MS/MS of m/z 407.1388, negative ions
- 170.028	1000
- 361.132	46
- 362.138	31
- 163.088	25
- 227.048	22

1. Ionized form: [M+HCOO]-
2. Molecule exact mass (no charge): 362.1413
3. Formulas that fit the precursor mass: C17H22N4O3S (-1.8 ppm), C17H27FO3S2 (+5.6 ppm), C16H23FO8 (+8.0 ppm), C10H16F2N10O3 (+8.6 ppm); 98 CHNOPSFCl formulas within 10 ppm
4. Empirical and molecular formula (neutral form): C17H22N4O3S
5. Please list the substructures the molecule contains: amide, sulfonamide, benzene ring, imidazole
6. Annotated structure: CNC(=O)c1ccc(S(=O)(=O)N(C)Cc2cn3c(n2)CCCC3)cc1
7. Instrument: Bruker timsTOF Pro 2
8. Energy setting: 40 eV
9. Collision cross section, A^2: 186.2
